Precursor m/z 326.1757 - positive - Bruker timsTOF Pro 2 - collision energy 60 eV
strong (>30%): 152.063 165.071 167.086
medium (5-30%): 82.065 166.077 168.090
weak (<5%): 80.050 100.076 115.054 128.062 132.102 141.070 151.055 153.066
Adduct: [M+H]+
Formula: C20H23NO3
Smiles: C1(CO)CC(OC)CN1C(=O)Cc1ccc(-c2ccccc2)cc1
